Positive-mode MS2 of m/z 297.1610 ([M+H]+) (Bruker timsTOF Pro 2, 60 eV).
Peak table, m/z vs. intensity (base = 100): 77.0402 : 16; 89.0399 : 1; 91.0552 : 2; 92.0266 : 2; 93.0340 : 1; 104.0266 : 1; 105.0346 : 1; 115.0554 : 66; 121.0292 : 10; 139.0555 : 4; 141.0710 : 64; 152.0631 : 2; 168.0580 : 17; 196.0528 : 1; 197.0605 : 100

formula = C18H20N2O2
smiles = NC1CCCN(C(=O)c2ccccc2Oc2ccccc2)C1
